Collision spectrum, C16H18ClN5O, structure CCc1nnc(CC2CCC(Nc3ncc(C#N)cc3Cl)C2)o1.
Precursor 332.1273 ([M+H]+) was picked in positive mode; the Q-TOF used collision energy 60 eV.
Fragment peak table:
67.055 45 C5H7+
71.061 10 C3H7N2+
77.038 6 C6H5+
79.055 19 C6H7+
81.071 24 C6H9+
92.038 17 C5H4N2+
109.064 9
109.077 6 C6H9N2+
112.064 10
113.072 100 C5H9N2O+
118.041 52 C6H4N3+
119.035 8
119.049 15
125.069 8
136.990 15 C6H2ClN2+
137.109 10 C8H13N2+
153.010 12
154.016 63 C6H5ClN3+
180.056 6
191.037 3 C10H8ClN2+
Collision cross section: 178.4
